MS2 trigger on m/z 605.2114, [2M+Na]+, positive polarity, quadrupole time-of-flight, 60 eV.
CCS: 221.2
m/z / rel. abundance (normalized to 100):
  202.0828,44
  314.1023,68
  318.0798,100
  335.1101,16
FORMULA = C15H17NO5
SMILES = O=C(O)C1CC1C(=O)NCCc1ccc2c(c1)OCCO2
